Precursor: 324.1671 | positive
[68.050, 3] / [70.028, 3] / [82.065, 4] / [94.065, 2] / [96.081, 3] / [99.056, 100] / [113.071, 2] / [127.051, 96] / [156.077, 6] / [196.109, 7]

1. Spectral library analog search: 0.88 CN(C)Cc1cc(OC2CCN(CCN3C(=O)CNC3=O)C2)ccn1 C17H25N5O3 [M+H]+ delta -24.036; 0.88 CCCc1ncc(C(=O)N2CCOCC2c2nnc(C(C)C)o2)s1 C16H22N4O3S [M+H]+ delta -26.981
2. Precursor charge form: [M+H]+
3. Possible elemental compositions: C14H21N5O4 (+1.5 ppm), C17H20F3N3 (-3.4 ppm), C9H22ClN9O2 (+4.1 ppm); 26 CHNOPSFCl formulas within 10 ppm
4. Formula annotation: C14H21N5O4
5. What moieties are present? imide; alcohol; tertiary amine; urea; pyrrolidine; pyrazole
6. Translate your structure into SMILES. CCn1cc(OC2CN(CCN3C(=O)CNC3=O)CC2O)cn1
7. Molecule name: 3-{2-[(3R,4R)-3-[(1-ethyl-1H-pyrazol-4-yl)oxy]-4-hydroxypyrrolidin-1-yl]ethyl}imidazolidine-2,4-dione
8. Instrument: Bruker timsTOF Pro 2
9. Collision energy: 60 eV
10. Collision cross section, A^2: 180.8
